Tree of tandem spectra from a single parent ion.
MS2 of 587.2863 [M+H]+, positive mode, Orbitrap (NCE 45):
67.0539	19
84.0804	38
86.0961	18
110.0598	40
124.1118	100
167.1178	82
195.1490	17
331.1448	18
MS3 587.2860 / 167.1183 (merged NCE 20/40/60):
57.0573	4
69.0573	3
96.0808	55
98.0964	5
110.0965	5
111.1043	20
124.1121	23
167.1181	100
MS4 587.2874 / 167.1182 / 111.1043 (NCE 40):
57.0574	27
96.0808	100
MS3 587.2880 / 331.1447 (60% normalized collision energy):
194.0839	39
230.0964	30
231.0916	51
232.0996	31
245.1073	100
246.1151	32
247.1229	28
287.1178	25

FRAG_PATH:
C33H39N4O6+, minus C24H24N2O5 gives C9H15N2O+, minus C2H2NO gives C7H13N+
C33H39N4O6+, minus C12H20N2O4 gives C21H19N2O2+
1. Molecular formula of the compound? C33H38N4O6
2. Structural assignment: CCc1c2c(nc3ccc(OC(=O)N4CCC(N5CCCCC5)CC4)cc13)-c1cc3c(c(=O)n1C2)COC(=O)C3(O)CC
3. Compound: irinotecan
